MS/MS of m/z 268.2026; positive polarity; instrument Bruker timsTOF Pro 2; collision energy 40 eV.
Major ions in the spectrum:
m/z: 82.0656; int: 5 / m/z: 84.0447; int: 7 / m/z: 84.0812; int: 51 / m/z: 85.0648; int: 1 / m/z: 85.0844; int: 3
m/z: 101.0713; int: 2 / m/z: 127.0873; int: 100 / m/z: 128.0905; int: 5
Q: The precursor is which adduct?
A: [M+H]+
Q: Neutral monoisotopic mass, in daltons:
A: 267.1947
Q: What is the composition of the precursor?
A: C14H26N3O2+
Q: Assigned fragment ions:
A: 127.0873 C6H11N2O+; 84.0812 C5H10N+; 84.0447 C4H6NO+; 82.0656 C5H8N+
Q: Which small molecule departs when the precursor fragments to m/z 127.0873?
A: C8H15NO
Q: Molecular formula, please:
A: C14H25N3O2
Q: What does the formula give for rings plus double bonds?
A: 4
Q: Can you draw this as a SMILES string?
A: CC(C)CC(=O)N1CCC(NC(=O)N2CCC2)CC1
